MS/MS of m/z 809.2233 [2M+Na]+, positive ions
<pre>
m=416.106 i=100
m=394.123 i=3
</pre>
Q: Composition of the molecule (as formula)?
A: C16H14F3N7O2
Q: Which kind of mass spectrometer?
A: Bruker timsTOF Pro 2
Q: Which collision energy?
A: 40 eV
Q: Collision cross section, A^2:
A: 258.9
